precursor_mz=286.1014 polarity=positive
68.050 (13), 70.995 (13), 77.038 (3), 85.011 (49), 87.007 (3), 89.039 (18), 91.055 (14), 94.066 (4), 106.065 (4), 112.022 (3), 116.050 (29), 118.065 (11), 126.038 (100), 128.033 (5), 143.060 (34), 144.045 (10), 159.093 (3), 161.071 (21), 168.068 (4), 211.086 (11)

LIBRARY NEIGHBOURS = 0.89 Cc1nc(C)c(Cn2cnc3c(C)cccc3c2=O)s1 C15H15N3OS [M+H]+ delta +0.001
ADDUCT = [M+H]+
FORMULA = C15H15N3OS
FRAGMENTS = 161.071 C9H9N2O+; 143.060 C9H7N2+; 126.038 C6H8NS+
SMILES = Cc1ccc2ncn(Cc3sc(C)nc3C)c(=O)c2c1
INSTRUMENT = Bruker timsTOF Pro 2
COLLISION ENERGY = 60 eV
CCS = 169.1
